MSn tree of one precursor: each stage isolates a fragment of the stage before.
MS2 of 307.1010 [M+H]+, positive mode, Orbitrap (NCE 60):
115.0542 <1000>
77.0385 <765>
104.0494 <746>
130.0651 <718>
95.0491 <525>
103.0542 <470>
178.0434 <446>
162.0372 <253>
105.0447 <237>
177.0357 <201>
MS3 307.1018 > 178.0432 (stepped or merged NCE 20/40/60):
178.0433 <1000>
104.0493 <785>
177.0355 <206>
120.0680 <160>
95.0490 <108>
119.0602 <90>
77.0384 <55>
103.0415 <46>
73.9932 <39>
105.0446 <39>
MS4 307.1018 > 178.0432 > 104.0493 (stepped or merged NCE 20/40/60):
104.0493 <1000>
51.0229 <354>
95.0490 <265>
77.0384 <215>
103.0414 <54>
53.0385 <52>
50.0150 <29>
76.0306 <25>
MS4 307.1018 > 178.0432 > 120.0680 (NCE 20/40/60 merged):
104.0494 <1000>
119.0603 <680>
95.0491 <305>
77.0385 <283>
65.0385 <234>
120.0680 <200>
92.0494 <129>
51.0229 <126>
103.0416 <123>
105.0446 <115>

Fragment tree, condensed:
C17H15N4S+ -(C9H7N)-> C8H8N3S+
{"formula": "C17H14N4S", "smiles": "N1CC=C(c2ccccc2)Sc2nnc(-c3ccccc3)n21"}
